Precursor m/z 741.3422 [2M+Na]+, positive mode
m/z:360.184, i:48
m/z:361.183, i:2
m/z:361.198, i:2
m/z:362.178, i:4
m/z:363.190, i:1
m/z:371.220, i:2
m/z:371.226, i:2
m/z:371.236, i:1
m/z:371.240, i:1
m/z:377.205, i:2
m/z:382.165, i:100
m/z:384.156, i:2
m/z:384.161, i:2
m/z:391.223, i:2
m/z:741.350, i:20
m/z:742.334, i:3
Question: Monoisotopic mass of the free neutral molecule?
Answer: 359.1766
Question: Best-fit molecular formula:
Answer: C17H29NO5S
Question: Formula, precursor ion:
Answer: C34H58N2NaO10S2+
Question: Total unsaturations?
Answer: 4
Question: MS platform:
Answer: Bruker timsTOF Pro 2
Question: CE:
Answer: 20 eV
Question: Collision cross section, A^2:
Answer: 260.1
